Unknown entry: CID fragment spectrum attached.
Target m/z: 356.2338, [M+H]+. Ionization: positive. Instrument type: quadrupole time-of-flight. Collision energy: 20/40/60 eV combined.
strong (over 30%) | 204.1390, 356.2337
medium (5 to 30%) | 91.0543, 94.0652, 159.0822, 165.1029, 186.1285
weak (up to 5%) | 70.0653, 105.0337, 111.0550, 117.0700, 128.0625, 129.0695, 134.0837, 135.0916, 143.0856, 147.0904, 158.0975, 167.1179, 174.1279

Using [M+H]+, the arithmetic 356.2338 - 1.0073 gives 355.2265 Da for M.
formula_candidates=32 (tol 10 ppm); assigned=C21H29N3O2; error=+1.5 ppm; rdbe=9
Main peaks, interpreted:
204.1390 C13H18NO+, loss of C8H12N2O
186.1285 C13H16N+, loss of C8H14N2O2
165.1029 C9H13N2O+, loss of C12H17NO
159.0822 C11H11O+, loss of C10H19N3O
143.0856 C11H11+, loss of C10H19N3O2
129.0695 C10H9+, loss of C11H21N3O2
128.0625 C10H8+, loss of C11H22N3O2
94.0652 C6H8N+, loss of C15H22N2O2
91.0543 C7H7+, loss of C14H23N3O2
Substructure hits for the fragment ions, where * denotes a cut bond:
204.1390 *CN1CCC(CO)(c2ccccc2)CC1
186.1285 *CN1CCC(C*)(c2ccccc2)CC1
165.1029 *CC1CCOC1c1nccn1C
Annotation: Cn1ccnc1C1OCCC1CN1CCC(CO)(c2ccccc2)CC1, C21H29N3O2
